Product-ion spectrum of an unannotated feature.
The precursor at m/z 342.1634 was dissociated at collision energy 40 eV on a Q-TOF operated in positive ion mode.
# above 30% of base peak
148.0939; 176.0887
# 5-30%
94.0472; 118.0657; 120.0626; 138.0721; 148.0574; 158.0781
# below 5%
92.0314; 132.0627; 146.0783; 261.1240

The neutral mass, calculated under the [M+H]+ assumption, is 342.1634 - 1.0073 = 341.1561 Da.
Elemental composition C16H21F2N3O3 (+3.0 ppm, RDBE 7), picked from 43 formulas within 10 ppm.
Diagnostic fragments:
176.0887 C8H12F2NO+, loss of C8H10N2O2
158.0781 C8H10F2N+, loss of C8H12N2O3
148.0939 C7H12F2N+, loss of C9H10N2O3
120.0626 C5H8F2N+, loss of C11H14N2O3
118.0657 C8H8N+, loss of C8H14F2N2O3
Interpreted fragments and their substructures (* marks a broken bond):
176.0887 *C(=O)C1CCN(CC(F)F)CC1
148.0939 *C1CCN(CC(F)F)CC1
Match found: C16H21F2N3O3 / c1(NC(=O)C2CCN(CC(F)F)CC2)cccc(OCC(N)=O)c1
